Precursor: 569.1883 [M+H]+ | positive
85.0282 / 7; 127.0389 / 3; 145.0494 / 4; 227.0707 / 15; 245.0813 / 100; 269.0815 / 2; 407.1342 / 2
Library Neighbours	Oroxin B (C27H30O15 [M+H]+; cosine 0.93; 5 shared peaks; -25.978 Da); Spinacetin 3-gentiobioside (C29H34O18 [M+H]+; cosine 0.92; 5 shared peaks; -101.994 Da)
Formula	C26H32O14
Name	Mulberroside A
Smiles	OCC1OC(Oc2cc(O)cc(C=Cc3ccc(OC4OC(CO)C(O)C(O)C4O)cc3O)c2)C(O)C(O)C1O
Instrument	Orbitrap ID-X
Collision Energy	NCE 20
